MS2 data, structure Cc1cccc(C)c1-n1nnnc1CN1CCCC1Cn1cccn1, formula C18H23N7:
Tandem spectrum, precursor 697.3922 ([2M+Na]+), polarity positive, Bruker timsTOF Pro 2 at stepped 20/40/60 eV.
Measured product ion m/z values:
S >30% | 360.191
M 5-30% | 96.081, 164.119, 186.101
CCS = 257.5
